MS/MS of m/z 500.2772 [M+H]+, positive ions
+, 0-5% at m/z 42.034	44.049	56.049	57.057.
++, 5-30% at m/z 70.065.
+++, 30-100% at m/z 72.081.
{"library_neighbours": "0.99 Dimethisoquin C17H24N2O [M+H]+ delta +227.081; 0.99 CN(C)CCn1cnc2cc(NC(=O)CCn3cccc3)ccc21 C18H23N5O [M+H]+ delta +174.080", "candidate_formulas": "C28H33N7O2 (+0.7 ppm), C22H40F3N3O4S (+1.5 ppm), C33H38FNS (-2.0 ppm), C21H38FN9S2 (+4.7 ppm), C23H41F3NO5P (+5.0 ppm); 74 CHNOPSFCl formulas within 5 ppm", "formula": "C28H33N7O2", "class": "Indoles and derivatives / N-alkylindoles", "name": "osimertinib", "smiles": "C=CC(=O)Nc1cc(Nc2nccc(-c3cn(C)c4ccccc34)n2)c(OC)cc1N(C)CCN(C)C", "instrument": "Orbitrap ID-X", "collision_energy": "60% (normalized)"}
